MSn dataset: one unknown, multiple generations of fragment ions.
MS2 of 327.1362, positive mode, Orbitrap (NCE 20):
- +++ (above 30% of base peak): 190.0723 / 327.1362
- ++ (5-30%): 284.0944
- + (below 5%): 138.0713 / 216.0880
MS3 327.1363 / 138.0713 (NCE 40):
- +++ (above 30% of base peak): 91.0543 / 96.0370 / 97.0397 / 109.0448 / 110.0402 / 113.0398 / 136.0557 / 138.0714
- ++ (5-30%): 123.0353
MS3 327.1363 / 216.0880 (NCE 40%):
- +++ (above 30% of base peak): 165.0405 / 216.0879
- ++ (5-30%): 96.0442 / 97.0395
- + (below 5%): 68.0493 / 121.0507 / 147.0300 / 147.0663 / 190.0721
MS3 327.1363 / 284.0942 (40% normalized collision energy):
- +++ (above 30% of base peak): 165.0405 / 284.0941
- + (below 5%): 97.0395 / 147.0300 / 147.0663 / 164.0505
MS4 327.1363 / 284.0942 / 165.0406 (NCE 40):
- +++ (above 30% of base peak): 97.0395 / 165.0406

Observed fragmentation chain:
C16H16FN6O+, minus C8H7N5O gives C8H9FN+
C16H16FN6O+, minus C6H6FN gives C10H10N5O+
C16H16FN6O+, minus C2H5N gives C14H11FN5O+
Adduct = [M+H]+
Formula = C16H15FN6O
Smiles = c1(F)ccc(N2CCN(C(=O)c3nc4ncccn4n3)CC2)cc1
